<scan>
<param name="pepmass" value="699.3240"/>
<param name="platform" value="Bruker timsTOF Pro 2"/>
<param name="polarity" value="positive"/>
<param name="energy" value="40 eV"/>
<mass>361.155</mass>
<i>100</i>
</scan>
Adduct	[2M+Na]+
Formula	C17H26N2O3S
